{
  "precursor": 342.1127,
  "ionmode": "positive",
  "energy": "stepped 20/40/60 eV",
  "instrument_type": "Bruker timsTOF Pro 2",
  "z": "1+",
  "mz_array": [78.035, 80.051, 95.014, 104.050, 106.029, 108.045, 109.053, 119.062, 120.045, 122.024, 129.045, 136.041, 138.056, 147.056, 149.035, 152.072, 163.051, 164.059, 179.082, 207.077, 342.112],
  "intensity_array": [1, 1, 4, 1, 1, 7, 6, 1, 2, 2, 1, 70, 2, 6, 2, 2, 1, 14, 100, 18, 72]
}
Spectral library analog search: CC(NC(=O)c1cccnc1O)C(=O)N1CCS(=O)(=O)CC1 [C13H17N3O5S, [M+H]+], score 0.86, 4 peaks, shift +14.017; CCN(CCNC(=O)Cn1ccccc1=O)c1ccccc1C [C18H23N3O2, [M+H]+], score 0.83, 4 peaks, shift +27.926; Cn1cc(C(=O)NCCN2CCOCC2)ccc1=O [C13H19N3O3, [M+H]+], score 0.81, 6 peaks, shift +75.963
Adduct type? [M+H]+
Formulas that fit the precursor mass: C8H18F3N3O8 (+2.4 ppm), C14H19N3O5S (+2.6 ppm), C20H12FN5 (-6.6 ppm), C11H20F5NO3S (-8.7 ppm); 75 CHNOPSFCl formulas within 10 ppm
Neutral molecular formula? C14H19N3O5S
What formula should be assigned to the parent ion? C14H20N3O5S+
Main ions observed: 207.077 C10H11N2O3+; 179.082 C9H11N2O2+; 164.059 C8H8N2O2+; 147.056 C8H7N2O+; 136.041 C7H6NO2+; 109.053 C6H7NO+; 108.045 C6H6NO+
Candidate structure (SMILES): COc1ccc(C(=O)NC(C)C(=O)N2CCS(=O)(=O)CC2)cn1
